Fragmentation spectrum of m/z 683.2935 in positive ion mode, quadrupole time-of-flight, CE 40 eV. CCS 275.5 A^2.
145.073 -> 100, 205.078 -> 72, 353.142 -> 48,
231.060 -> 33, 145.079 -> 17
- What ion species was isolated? [2M+Na]+
- Candidate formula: C17H22N4OS
- Proposed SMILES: C1CCCc2nc(NC(=O)NCCc3ccccn3)sc2CC1
- Substance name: 3-{4H,5H,6H,7H,8H,9H-cycloocta[d][1,3]thiazol-2-yl}-1-[2-(pyridin-2-yl)ethyl]urea
